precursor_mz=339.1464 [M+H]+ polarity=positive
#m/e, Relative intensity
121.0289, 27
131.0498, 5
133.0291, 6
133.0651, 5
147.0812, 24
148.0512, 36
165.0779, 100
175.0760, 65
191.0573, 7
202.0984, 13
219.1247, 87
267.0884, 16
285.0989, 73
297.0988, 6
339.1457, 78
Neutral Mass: 338.1379
Formula: C18H18N4O3
Fragments: 285.0989 C14H13N4O3+; 175.0760 C11H11O2+; 165.0779 C7H9N4O+; 148.0512 C7H6N3O+; 121.0289 C7H5O2+
Groups: amide, benzene ring, furan
Smiles: O=C(NCc1nc(-c2ccco2)n[nH]1)c1ccccc1OCC1CC1
Name: 2-(cyclopropylmethoxy)-N-{[3-(furan-2-yl)-1H-1,2,4-triazol-5-yl]methyl}benzamide
Instrument: Bruker timsTOF Pro 2
Collision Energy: 20 eV
